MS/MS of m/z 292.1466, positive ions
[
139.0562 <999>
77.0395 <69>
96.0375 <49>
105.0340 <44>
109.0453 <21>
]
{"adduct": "[M+H]+", "neutral_mass": "291.1383", "candidate_formulas": "C10H21F4N3S (+0.3 ppm), C12H19F2N3O3 (-0.4 ppm), C15H18FN3O2 (+3.5 ppm), C10H18F5N3O (+8.0 ppm), C10H16F3N7 (-8.9 ppm); 21 CHNOPSFCl formulas within 10 ppm", "formula": "C15H18FN3O2", "precursor_ion": "C15H19FN3O2+", "diagnostic_ions": "109.0453 = fluorobenzyl", "groups": "methoxy, tertiary amine, benzene ring, pyrrolidine, aryl fluoride", "smiles": "n1oc(C2CCN(Cc3ccc(OC)c(F)c3)C2)nc1C", "instrument": "Bruker timsTOF Pro 2", "collision_energy": "stepped 20/40/60 eV", "ccs": "168.5"}
